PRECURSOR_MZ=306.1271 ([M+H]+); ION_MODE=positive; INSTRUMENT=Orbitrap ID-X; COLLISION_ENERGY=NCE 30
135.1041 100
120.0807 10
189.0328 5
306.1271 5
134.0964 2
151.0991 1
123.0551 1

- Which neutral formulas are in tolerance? C15H19N3O2S (+0.1 ppm), C13H13F2N7 (-0.7 ppm), C12H20FN3O3S (-3.7 ppm), C9H22Cl2FN5O (+4.2 ppm), C10H19F4N3OS (+4.4 ppm); 20 CHNOPSFCl formulas within 5 ppm
- Determine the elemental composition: C15H19N3O2S
- Which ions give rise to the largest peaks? 135.1041 C9H13N+; 120.0807 C8H10N+
- What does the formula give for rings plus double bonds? 8
- SMILES: CCc1cccc(C)c1NS(=O)(=O)c1cnc2n1CCC2
- Identified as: N-(2-ethyl-6-methylphenyl)-5H,6H,7H-pyrrolo[1,2-a]imidazole-3-sulfonamide
